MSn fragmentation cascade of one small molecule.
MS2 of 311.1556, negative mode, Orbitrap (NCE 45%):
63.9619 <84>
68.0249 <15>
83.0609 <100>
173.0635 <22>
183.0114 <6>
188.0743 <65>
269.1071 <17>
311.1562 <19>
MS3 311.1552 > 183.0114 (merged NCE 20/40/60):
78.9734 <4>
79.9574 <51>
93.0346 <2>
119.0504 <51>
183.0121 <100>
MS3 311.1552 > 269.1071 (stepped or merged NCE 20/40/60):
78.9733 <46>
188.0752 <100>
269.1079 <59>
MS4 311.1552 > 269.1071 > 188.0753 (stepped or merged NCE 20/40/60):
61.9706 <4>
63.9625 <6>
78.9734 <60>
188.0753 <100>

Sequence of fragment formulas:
C14H23N4O2S- -(C8H18N)-> C6H5N3O2S-
C14H23N4O2S- -(C3H6)-> C11H17N4O2S- -(C3H3N3)-> C8H14NO2S-
adduct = [M-H]-
formula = C14H24N4O2S
smiles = CC(C)n1ncnc1CNS(=O)(=O)CC12CCC(CC1)C2
